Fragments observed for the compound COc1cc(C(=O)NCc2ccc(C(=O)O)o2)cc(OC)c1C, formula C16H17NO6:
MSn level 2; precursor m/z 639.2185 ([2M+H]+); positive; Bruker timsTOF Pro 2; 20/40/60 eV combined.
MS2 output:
(125.0237,5.6%)(C6H5O3+) (179.0704,22.5%)(C10H11O3+) (211.0748,7.4%) (246.0762,2.1%)(C13H12NO4+) (302.1034,13.3%)(C16H16NO5+) (320.1135,100.0%)(C16H18NO6+)
